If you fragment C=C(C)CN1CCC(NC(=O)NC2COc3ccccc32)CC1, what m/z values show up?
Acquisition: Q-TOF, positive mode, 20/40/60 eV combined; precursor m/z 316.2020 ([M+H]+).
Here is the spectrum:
82.0653 9
84.0808 10
91.0546 65
110.0969 4
119.0498 39
125.0711 3
136.1124 4
138.1284 81
155.1550 47
181.1341 13
198.1605 13
316.2027 100
CCS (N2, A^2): 175.5
